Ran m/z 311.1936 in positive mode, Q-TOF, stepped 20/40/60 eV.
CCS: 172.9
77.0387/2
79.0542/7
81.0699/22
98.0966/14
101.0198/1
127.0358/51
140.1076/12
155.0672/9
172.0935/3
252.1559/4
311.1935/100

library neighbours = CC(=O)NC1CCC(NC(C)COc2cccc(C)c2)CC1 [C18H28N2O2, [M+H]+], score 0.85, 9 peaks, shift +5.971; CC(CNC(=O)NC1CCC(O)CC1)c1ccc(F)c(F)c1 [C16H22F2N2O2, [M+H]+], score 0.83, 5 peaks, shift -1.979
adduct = [M+H]+
formula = C17H24F2N2O
groups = amide; secondary amine; benzene ring; aryl fluoride
smiles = CC(=O)NC1CCC(NCC(C)c2ccc(F)c(F)c2)CC1
name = N-(4-{[2-(3,4-difluorophenyl)propyl]amino}cyclohexyl)acetamide
